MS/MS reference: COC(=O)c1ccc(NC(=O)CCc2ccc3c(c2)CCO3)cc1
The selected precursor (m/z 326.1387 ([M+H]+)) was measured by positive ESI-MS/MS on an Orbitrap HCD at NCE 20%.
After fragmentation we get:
120.044, 4 "C7H6NO+"; 133.065, 100 "C9H9O+"; 152.071, 29 "C8H10NO2+"; 175.076, 11 "C11H11O2+"; 225.053, 13; 294.113, 4 "C18H16NO3+"; 326.140, 8 "C19H20NO4+"
